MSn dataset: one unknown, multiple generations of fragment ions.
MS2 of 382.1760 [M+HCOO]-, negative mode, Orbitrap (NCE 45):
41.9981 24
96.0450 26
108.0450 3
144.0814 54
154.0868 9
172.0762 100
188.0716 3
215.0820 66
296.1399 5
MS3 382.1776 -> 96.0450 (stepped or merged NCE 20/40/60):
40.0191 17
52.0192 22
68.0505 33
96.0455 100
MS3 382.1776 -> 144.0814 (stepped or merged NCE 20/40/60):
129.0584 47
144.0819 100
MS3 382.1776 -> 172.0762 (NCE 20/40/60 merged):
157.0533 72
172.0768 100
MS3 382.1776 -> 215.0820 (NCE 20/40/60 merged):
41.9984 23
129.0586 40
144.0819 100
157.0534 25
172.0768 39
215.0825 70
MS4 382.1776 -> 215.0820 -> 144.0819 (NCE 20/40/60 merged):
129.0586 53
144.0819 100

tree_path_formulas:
C21H24N3O4- -(C16H18N2O3)-> C5H6NO-
C21H24N3O4- -(C11H14N2O4)-> C10H10N-
C21H24N3O4- -(C10H14N2O3)-> C11H10NO-
C21H24N3O4- -(C9H13NO2)-> C12H11N2O2- -(C2HNO2)-> C10H10N-
Formula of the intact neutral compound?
C20H23N3O2
In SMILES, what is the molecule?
CN(CCCc1cc(-c2ccccc2)no1)C(=O)C1(C#N)CCCC1
